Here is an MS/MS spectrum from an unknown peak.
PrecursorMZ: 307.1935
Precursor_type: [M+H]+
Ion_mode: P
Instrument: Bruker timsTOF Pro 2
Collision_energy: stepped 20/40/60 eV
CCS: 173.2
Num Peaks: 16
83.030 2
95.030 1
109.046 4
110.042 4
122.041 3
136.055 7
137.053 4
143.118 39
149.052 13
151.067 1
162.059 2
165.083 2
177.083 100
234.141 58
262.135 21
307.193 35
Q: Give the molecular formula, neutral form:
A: C16H23FN4O
Q: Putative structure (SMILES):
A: CCNC(=O)CN(CC)Cc1nc2cc(F)ccc2n1CC
